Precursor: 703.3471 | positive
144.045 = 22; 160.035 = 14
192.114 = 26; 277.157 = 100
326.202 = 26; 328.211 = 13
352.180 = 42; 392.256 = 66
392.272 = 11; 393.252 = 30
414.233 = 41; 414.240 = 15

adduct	[2M+H]+
formula	C19H21N5O2
fragments	192.114 C10H14N3O+; 144.045 C9H6NO+
rdbe	12
name	N-{[(2R,3S)-1-methyl-2-(1-methyl-1H-pyrazol-4-yl)-5-oxopyrrolidin-3-yl]methyl}indolizine-2-carboxamide
smiles	c1ccc2cc(C(=O)NCC3CC(=O)N(C)C3c3cnn(C)c3)cn2c1
instrument	Bruker timsTOF Pro 2
collision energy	stepped 20/40/60 eV
ccs	262.3
